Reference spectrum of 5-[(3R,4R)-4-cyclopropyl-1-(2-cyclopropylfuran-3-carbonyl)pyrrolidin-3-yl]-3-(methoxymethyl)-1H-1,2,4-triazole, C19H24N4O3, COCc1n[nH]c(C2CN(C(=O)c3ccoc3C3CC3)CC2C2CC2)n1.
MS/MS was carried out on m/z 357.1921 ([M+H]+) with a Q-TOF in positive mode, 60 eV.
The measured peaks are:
strong (>30%): 77.040 [C6H5+] 79.055 [C6H7+] 107.050 [C7H7O+]
medium (5-30%): 135.045 [C8H7O2+]
weak (<5%): 109.029 [C6H5O2+]
